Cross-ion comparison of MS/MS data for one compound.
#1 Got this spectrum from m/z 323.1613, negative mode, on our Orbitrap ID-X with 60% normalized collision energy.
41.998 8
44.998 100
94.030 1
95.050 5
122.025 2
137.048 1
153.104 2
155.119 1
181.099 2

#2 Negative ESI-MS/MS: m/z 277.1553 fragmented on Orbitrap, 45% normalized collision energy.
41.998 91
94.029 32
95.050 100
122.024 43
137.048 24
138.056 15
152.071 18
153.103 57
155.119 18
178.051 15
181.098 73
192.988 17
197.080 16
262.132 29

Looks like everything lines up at 278.1631 from 323.1613 as [M+HCOO]-, 278.1626 from 277.1553 as [M-H]- neutral.
FORMULA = C15H22N2O3
FRAGMENTS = from the [M-H]- precursor, 181.098 C9H13N2O2-, 153.103 C8H13N2O-, 122.024 C6H4NO2-, 95.050 C6H7O-, 41.998 CNO-
SMILES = Cc1coc(C)c1C(=O)NCC(=O)NC1CCCCC1
